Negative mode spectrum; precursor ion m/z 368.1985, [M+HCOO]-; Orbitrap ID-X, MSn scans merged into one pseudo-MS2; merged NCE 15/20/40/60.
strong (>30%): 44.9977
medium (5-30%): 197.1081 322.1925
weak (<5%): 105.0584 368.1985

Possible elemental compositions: C20H25N3O (+1.7 ppm), C17H26FN3O2 (-1.9 ppm), C10H23F2N9O (+2.9 ppm), C18H30NO2P (-3.5 ppm), C10H26FN9S (-4.0 ppm); 8 CHNOPSFCl formulas within 5 ppm
Give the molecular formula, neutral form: C20H25N3O
Precursor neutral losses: CH2O2 (formic acid from the adduct) to 322.1925
Best-matching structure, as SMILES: O=C(Nc1cccc(CCc2ccccn2)c1)NC1CCCCC1
Compound: N-cyclohexyl-N'-{3-[2-(2-pyridinyl)ethyl]phenyl}urea
